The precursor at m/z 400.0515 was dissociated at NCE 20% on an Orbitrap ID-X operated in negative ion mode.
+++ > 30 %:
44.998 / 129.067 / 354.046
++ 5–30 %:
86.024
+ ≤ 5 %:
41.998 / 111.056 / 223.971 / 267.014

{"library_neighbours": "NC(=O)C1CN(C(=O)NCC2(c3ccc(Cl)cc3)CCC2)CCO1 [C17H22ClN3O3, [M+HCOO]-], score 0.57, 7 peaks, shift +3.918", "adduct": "[M+HCOO]-", "formula": "C14H18BrN3O3", "fragments": "354.046 C14H17BrN3O3-; 129.067 C5H9N2O2-; 86.024 C3H4NO2-", "name": "N4-[(1R)-1-(4-bromophenyl)ethyl]morpholine-2,4-dicarboxamide", "smiles": "CC(NC(=O)N1CCOC(C(N)=O)C1)c1ccc(Br)cc1"}
